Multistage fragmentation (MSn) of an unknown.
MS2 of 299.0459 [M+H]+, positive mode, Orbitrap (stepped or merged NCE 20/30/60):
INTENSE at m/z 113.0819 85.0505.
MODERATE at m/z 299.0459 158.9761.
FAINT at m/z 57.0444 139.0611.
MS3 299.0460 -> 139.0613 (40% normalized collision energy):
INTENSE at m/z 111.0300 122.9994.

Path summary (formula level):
C12H13Cl2N4O+ -(C7H6Cl2)-> C5H7N4O+
{"formula": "C12H12Cl2N4O", "smiles": "n1ncn(CC)c1NC(=O)Cc1ccc(Cl)c(Cl)c1"}
